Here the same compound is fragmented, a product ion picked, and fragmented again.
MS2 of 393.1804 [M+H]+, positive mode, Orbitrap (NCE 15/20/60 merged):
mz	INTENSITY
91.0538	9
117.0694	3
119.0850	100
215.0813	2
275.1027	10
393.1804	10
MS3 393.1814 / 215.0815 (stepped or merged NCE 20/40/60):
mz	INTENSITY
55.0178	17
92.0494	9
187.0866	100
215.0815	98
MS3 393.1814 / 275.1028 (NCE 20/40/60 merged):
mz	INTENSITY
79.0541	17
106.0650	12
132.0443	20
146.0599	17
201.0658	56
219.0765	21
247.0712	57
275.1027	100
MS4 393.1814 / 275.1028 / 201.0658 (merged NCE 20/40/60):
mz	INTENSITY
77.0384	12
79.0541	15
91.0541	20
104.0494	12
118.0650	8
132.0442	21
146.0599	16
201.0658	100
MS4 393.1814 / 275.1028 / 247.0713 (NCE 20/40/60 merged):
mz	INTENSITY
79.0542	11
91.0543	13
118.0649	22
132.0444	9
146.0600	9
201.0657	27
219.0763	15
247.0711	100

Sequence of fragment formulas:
C23H25N2O4+, minus C11H14O2 gives C12H11N2O2+
C23H25N2O4+, minus C9H10 gives C14H15N2O4+, minus C3H6O2 gives C11H9N2O2+
C23H25N2O4+, minus C9H10 gives C14H15N2O4+, minus C2H4 gives C12H11N2O4+
Q: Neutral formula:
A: C23H24N2O4
Q: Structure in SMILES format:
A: CCOC(=O)c1nn(-c2ccccc2C)c(=O)cc1OCc1cc(C)ccc1C
